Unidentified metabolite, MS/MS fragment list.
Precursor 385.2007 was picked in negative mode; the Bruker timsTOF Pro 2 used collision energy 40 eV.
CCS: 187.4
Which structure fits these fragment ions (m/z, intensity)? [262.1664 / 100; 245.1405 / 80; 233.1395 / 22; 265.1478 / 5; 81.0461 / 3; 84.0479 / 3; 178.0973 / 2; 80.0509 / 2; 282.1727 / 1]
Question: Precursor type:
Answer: [M+HCOO]-
Question: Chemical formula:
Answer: C15H25FN6O2
Question: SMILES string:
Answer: CNC(=O)NCCC(=O)NCC1CC(F)CN1Cc1ccnn1C
